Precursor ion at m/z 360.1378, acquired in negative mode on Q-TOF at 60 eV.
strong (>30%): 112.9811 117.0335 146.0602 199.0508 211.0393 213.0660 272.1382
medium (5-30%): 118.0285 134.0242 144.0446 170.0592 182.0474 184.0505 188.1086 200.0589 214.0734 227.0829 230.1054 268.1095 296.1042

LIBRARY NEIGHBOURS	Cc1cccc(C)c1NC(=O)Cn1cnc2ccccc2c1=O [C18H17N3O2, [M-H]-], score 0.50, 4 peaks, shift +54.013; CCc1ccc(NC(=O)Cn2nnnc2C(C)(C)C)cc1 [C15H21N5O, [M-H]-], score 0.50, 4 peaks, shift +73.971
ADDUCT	[M-H]-
CANDIDATE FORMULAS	C14H27F3NO2PS (-0.4 ppm), C18H23N3O3S (-2.6 ppm), C18H20FN3O4 (+3.6 ppm), C15H24FN3O4S (-5.8 ppm); 79 CHNOPSFCl formulas within 10 ppm
FORMULA	C18H23N3O3S
FRAGMENTS	230.1054 C13H14N2O2-; 188.1086 C12H14NO-; 146.0602 C9H8NO-; 117.0335 C8H5O-; 112.9811 C3HN2OS-
GROUPS	methoxy, urea, benzene ring, thiazole
SMILES	COc1ccc(C2CCCCCN2C(=O)Nc2ncc(OC)s2)cc1
NAME	N-(5-methoxy-1,3-thiazol-2-yl)-2-(4-methoxyphenyl)azepane-1-carboxamide
